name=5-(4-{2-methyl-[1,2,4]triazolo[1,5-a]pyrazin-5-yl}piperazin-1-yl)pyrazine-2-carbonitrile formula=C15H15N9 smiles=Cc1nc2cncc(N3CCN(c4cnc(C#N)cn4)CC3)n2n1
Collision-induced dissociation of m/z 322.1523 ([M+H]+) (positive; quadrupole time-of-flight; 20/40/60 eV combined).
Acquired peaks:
81.0452  4, 96.0566  4, 104.0251  14, 108.0563  7, 123.0677  7, 131.0361  5, 147.0674  10, 159.0674  5, 173.0829  21, 176.0934  10, 322.1527  100
